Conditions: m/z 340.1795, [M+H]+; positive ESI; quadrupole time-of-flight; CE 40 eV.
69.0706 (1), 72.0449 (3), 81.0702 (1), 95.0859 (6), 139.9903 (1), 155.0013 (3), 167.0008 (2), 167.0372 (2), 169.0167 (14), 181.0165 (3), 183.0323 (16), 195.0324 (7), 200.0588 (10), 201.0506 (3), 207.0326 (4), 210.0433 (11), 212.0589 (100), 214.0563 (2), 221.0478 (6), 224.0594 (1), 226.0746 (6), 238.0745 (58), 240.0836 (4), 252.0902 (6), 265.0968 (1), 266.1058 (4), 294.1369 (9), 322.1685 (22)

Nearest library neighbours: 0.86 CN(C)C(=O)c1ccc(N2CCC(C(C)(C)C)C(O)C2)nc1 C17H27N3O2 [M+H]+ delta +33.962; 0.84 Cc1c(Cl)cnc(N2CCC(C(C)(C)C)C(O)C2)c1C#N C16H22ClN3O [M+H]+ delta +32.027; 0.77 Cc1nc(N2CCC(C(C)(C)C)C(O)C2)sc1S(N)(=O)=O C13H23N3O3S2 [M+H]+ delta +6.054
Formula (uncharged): C17H26ClN3O2
What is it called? 6-(4-tert-butyl-3-hydroxypiperidin-1-yl)-5-chloro-N,N-dimethylpyridine-3-carboxamide
In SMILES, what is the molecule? CN(C)C(=O)c1cnc(N2CCC(C(C)(C)C)C(O)C2)c(Cl)c1
